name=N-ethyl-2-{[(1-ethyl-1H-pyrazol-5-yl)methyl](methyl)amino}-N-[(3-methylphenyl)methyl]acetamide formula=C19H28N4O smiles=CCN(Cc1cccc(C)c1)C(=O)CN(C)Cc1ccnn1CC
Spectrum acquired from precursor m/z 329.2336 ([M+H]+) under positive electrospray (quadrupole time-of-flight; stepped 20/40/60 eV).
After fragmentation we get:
109.077	100	C6H9N2+
81.046	41	C4H5N2+
152.119	24	C8H14N3+
329.234	24	C19H29N4O+
105.071	9	C8H9+
233.166	7	C14H21N2O+
219.150	2	C13H19N2O+
148.113	2	C10H14N+
213.140	2	C14H17N2+
